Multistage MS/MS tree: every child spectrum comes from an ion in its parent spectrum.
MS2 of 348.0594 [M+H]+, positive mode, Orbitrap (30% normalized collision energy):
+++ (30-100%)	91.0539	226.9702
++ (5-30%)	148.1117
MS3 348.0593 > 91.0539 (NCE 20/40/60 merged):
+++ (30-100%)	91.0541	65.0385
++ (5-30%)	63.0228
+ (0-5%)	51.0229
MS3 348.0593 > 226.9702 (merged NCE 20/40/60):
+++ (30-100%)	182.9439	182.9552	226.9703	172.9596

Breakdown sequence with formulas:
C17H19BrNO2+ -(C10H12BrNO2)-> C7H7+
C17H19BrNO2+ -(C8H11N)-> C9H8BrO2+
Molecular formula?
C17H18BrNO2
Putative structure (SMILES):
CN(CCOC(=O)c1cccc(Br)c1)Cc1ccccc1
Which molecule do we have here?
2-[benzyl(methyl)amino]ethyl 3-bromobenzoate
